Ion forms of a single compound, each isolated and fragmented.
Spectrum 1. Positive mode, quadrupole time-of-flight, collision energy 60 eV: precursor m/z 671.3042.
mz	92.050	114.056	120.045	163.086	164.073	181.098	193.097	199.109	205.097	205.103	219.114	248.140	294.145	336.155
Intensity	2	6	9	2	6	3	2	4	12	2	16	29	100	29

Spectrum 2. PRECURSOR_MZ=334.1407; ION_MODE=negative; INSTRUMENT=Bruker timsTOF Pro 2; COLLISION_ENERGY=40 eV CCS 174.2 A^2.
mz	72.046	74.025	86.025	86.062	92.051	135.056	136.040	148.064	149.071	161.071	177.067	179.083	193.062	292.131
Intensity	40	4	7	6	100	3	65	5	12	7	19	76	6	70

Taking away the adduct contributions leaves 335.1485 from 671.3042 as [2M+H]+; 335.1480 from 334.1407 as [M-H]-.
Formula: C16H21N3O5
Fragments: from the [2M+H]+ precursor, 336.155 C16H22N3O5+; 294.145 C14H20N3O4+; 248.140 C13H18N3O2+; 219.114 C12H15N2O2+; 205.097 C11H13N2O2+
Name: 2-(N-{[4-(5-methylpyridine-3-carbonyl)morpholin-2-yl]methyl}acetamido)acetic acid
Smiles: C1COC(CN(CC(=O)O)C(C)=O)CN1C(=O)c1cncc(C)c1
